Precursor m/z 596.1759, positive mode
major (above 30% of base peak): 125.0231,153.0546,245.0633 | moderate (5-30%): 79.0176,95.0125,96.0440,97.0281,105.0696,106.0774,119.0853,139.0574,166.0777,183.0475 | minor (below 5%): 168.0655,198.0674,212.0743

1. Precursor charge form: [M+H]+
2. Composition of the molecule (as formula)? C31H33NO7S2
3. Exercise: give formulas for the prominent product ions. 245.0633 C14H13O2S+, 166.0777 C13H10+, 153.0546 C8H9O3+, 125.0231 C6H5O3+, 97.0281 C5H5O2+
4. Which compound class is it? Benzene and substituted derivatives / Biphenyls and derivatives
5. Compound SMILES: CCOC(=O)c1ccc(CN(Cc2ccc(-c3cccc(S(C)(=O)=O)c3)cc2)S(=O)(=O)c2c(C)cc(C)cc2C)o1
6. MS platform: Orbitrap ID-X
7. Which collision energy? NCE 15/20/60 merged
